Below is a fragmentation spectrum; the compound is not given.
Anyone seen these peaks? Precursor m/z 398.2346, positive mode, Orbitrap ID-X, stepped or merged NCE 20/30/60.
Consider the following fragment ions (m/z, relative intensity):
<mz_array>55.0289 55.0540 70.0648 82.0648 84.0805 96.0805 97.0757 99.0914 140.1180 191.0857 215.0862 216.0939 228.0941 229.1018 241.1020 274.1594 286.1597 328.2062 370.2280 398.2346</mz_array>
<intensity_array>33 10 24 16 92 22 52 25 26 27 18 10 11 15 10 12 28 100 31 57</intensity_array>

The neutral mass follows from [M+H]+ as 398.2346 - 1.0073 = 397.2273 Da.
Got 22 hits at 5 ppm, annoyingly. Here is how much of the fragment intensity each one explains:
C14H32FN7O3S +0.5 ppm, 98%
C15H36N5O3PS -0.8 ppm, 91%
C22H28FN5O -1.2 ppm, 89%
C25H27N5 +1.7 ppm, 100%
Coverage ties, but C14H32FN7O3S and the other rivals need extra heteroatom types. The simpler C25H27N5 is right (+1.7 ppm; RDBE 15).
Assigned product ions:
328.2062 C24H26N+, loss of CH2N4
286.1597 C21H20N+, loss of C4H8N4
191.0857 C15H11+, loss of C10H17N5
84.0805 C5H10N+, loss of C20H18N4; tetrahydropyridinium (piperidine type)
70.0648 C4H8N+, loss of C21H20N4
Likely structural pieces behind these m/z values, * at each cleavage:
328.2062 *CCCCN1CCC(=C2c3ccccc3C=Cc3ccccc32)CC1
286.1597 *CN1CCC(=C2c3ccccc3C=Cc3ccccc32)CC1
Identity: AT-56, C25H27N5, structure c1cccc2c1C=Cc1ccccc1C2=C1CCN(CCCCc2nn[nH]n2)CC1.
